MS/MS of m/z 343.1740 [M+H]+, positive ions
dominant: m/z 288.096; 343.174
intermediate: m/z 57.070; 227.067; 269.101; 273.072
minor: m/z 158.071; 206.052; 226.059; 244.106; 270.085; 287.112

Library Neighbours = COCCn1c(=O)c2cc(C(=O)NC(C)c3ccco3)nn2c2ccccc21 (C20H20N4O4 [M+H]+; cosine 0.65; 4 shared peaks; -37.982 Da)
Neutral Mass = 342.1667
Formula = C16H21F3N4O
Fragments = 269.101 C12H12F3N4+, 244.106 C11H13F3N3+, 226.059 C10H7F3N3+, 206.052 C10H6F2N3+, 57.070 C4H9+
Diagnostic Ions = 57.070 = butyl cation
Smiles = CC(C)CNC(=O)c1cc2nc(C(C)(C)C)cc(C(F)(F)F)n2n1
Instrument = Orbitrap ID-X, MSn scans merged into one pseudo-MS2
Collision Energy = NCE 20/40/45/60 merged
